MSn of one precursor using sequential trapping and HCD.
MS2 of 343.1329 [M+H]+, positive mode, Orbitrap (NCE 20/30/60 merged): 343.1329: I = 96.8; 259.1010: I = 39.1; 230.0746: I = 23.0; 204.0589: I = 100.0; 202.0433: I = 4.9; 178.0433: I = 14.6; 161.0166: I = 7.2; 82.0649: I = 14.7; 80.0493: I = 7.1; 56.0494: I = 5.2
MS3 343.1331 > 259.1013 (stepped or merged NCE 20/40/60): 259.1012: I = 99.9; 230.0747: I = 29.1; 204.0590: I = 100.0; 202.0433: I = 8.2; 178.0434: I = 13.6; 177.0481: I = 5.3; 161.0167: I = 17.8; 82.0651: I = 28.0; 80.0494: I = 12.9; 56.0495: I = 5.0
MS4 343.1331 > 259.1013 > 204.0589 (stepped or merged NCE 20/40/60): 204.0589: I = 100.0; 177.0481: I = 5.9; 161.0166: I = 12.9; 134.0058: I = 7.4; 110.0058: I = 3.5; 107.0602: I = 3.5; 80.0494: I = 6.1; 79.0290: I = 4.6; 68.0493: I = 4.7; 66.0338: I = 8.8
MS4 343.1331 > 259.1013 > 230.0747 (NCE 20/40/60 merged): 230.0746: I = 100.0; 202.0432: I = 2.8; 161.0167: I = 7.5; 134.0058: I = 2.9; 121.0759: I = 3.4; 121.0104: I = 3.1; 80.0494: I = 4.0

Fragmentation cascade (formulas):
C16H19N6OS+ -(C3H4N2O)-> C13H15N4S+ -(C3H5N)-> C10H10N3S+
C16H19N6OS+ -(C3H4N2O)-> C13H15N4S+ -(CH3N)-> C12H12N3S+
Question: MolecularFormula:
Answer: C16H18N6OS
Question: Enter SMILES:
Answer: Cc1nc(CN2CCN(c3ccc(-c4cccs4)nn3)CC2)no1
